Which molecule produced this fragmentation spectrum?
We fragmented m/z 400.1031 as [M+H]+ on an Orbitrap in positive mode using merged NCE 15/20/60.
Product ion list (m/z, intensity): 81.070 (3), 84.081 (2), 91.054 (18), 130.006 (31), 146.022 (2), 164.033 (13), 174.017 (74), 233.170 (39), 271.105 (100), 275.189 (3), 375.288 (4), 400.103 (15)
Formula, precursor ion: C18H18ClF3N3O2+. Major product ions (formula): 271.105 C13H14F3N2O+, 174.017 C7H3F3NO+, 130.006 C5H5ClNO+, 81.070 C6H9+. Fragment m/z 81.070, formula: C6H9+. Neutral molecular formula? C18H17ClF3N3O2. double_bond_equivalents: 10. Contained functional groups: amide, pyridine, piperidine, trifluoromethyl, aryl chloride. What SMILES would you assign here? O=C(c1ccc(C(F)(F)F)nc1)N1CCC(COc2ccncc2Cl)CC1.
